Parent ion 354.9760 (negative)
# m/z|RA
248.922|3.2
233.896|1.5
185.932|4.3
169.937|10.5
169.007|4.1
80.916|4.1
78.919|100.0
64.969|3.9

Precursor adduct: [M-H]-
MolecularFormula: C13H13BrN2O3S
Assign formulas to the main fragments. 248.922 C7H6BrO3S-, 169.937 C6H3BrO-, 169.007 C6H5N2O2S-, 78.919 Br-, 64.969 HO2S-
Translate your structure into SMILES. COc1cc(S(=O)(=O)NCc2cccnc2)ccc1Br
Structure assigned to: 4-bromo-3-methoxy-N-[(pyridin-3-yl)methyl]benzene-1-sulfonamide
Instrument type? Bruker timsTOF Pro 2
CE: 40 eV
Collision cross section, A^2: 172.1
